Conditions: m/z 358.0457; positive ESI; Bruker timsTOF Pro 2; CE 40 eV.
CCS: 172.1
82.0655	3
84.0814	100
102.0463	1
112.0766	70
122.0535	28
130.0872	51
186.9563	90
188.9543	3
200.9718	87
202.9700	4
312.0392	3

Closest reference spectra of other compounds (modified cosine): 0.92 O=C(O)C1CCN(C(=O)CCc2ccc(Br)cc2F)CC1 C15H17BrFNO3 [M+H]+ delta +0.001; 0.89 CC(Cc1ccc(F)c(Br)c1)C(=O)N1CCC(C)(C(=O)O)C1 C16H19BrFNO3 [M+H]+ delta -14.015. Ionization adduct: [M+H]+. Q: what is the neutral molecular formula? C15H17BrFNO3. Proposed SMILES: CC1(C(=O)O)CCN(C(=O)CCc2ccc(Br)cc2F)C1. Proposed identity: 1-[3-(4-bromo-2-fluorophenyl)propanoyl]-3-methylpyrrolidine-3-carboxylic acid.
